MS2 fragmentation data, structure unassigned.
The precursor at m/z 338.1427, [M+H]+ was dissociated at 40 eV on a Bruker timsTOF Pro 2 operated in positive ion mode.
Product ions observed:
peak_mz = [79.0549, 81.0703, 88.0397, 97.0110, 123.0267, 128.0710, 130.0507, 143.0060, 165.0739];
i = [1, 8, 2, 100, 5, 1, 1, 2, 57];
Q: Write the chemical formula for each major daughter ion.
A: 165.0739 C10H13S+; 97.0110 C5H5S+; 81.0703 C6H9+
Q: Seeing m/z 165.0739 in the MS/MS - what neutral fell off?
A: C7H11NO4
Q: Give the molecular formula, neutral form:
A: C17H23NO4S
Q: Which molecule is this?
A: 2-{4-[1-(thiophen-2-yl)cyclohexanecarbonyl]morpholin-2-yl}acetic acid
Q: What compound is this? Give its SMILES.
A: O=C(O)CC1CN(C(=O)C2(c3cccs3)CCCCC2)CCO1
